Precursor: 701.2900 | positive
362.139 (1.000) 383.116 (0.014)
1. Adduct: [2M+Na]+
2. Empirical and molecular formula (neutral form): C18H18FN5O
3. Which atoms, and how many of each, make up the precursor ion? C36H36F2N10NaO2+
4. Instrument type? Bruker timsTOF Pro 2
5. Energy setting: 20/40/60 eV combined
6. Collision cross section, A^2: 256.9
